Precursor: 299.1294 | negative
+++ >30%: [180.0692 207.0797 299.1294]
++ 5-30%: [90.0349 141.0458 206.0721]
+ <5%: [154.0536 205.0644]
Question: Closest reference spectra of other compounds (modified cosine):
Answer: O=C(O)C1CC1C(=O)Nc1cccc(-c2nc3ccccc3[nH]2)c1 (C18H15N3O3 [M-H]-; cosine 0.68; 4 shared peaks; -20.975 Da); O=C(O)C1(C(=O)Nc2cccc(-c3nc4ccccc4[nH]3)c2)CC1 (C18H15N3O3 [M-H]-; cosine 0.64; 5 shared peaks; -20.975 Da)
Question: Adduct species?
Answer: [M-H]-
Question: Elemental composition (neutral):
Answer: C19H16N4
Question: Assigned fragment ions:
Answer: 207.0797 C13H9N3-, 206.0721 C13H8N3-, 90.0349 C6H4N-
Question: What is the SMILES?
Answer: c1cncc(CNc2cccc(-c3nc4ccccc4[nH]3)c2)c1
Question: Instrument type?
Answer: Orbitrap ID-X, MSn scans merged into one pseudo-MS2
Question: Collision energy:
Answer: merged NCE 20/40/45/60
